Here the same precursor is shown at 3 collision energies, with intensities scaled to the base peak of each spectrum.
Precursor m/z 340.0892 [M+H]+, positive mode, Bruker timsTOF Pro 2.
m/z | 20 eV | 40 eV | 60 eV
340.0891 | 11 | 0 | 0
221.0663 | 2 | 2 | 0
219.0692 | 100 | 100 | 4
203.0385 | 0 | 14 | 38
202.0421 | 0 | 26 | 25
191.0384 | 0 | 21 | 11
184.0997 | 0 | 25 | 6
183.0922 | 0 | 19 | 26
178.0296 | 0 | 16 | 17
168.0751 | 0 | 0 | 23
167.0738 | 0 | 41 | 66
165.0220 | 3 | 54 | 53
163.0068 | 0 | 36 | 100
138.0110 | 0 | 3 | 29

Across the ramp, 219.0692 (C12H12ClN2+) is the base peak at the low end and 163.0068 (C8H4ClN2+) at the high end.
Base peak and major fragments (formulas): 219.0692 C12H12ClN2+, 203.0385 C11H8ClN2+, 202.0421 C12H9ClN+, 191.0384 C10H8ClN2+, 184.0997 C12H12N2+, 183.0922 C12H11N2+, 167.0738 C12H9N+, 165.0220 C8H6ClN2+
Identify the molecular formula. C15H18ClN3O2S
In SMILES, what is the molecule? N#Cc1cccc(Cl)c1N1CCC(N2CCCS2(=O)=O)CC1
